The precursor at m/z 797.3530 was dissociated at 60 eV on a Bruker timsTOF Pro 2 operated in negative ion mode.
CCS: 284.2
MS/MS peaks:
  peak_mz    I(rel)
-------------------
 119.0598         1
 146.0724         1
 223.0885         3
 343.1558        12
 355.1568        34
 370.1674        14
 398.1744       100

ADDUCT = [2M-H]-
FORMULA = C22H21N7O
FRAGMENTS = 398.1744 C22H20N7O-, 223.0885 C14H11N2O-
SMILES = c1ccc(-c2ncc3n2CCC(C(=O)Nc2ccc(Cc4nnn[nH]4)cc2)C3)cc1
